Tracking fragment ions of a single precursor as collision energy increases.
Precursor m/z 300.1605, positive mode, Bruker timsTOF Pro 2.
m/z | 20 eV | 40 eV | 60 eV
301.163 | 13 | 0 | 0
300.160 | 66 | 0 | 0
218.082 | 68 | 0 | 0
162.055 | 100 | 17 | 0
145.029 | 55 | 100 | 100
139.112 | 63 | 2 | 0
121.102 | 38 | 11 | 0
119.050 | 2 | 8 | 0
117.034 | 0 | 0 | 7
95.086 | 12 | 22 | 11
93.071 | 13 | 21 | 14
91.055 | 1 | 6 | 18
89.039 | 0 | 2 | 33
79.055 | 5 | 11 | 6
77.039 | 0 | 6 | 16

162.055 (C9H8NO2+) is most intense at low collision energy but is overtaken by 145.029 (C9H5O2+) at high collision energy.
1. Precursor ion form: [M+H]+
2. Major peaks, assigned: 218.082 C12H12NO3+, 162.055 C9H8NO2+, 145.029 C9H5O2+, 139.112 C9H15O+, 121.102 C9H13+, 95.086 C7H11+, 93.071 C7H9+, 91.055 C7H7+
3. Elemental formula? C18H21NO3
4. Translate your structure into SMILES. O=C(NC1CCOC2(CCCC2)C1)c1coc2ccccc12
5. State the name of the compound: N-{6-oxaspiro[4.5]decan-9-yl}-1-benzofuran-3-carboxamide
